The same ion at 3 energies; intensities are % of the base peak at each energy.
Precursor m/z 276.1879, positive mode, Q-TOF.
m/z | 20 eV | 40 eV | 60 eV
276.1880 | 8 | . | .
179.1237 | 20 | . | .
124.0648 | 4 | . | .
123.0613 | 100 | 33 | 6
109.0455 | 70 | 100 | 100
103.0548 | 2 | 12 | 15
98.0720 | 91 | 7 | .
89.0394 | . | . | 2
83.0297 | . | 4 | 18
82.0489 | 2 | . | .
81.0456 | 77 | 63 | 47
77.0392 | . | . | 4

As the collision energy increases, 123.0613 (C8H8F+) gives way to 109.0455 (C7H6F+) as the dominant ion.
- Which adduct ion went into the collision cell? [M+H]+
- For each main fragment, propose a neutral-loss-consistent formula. 179.1237 C12H16F+; 123.0613 C8H8F+; 109.0455 C7H6F+; 103.0548 C8H7+; 98.0720 C4H8N3+; 81.0456 C4H5N2+
- Neutral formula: C16H22FN3
- Candidate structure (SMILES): CC(C)(C)CC(NCc1ncc[nH]1)c1ccc(F)cc1
